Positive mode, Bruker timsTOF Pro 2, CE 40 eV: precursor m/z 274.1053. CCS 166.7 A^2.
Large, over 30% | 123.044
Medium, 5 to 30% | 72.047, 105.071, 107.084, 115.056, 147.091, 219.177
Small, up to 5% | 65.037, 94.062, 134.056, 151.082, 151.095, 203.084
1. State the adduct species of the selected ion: [M+Na]+
2. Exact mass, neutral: 251.1158
3. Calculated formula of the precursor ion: C13H17NNaO4+
4. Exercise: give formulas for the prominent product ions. 123.044 C7H7O2+; 94.062 C4H9NNa+; 72.047 C3H6NO+
5. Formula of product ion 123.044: C7H7O2+
6. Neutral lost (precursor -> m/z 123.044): C6H10NNaO2
7. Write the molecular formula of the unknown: C13H17NO4
8. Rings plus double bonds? 6
9. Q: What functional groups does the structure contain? carboxylic acid; amide; pyrrolidine; furan
10. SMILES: Cc1cc(C)c(C(=O)N2CCCC2CC(=O)O)o1
